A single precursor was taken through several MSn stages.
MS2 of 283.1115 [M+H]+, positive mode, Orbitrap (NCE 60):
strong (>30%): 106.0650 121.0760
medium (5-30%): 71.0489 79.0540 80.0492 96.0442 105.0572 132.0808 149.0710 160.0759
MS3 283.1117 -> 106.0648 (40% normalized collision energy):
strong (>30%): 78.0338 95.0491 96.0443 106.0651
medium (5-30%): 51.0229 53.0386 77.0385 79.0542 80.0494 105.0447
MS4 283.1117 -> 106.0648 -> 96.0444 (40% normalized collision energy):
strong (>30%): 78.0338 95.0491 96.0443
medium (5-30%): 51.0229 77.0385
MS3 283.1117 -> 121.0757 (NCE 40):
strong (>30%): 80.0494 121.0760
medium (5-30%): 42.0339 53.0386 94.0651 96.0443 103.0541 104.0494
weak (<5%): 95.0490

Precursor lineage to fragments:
C13H19N2O3S+ -(C6H11NO3S)-> C7H8N+
C13H19N2O3S+ -(C6H10O3S)-> C7H9N2+
- Which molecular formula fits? C13H18N2O3S
- Please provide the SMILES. CC(NC(=O)C1(S(C)(=O)=O)CCC1)c1cccnc1
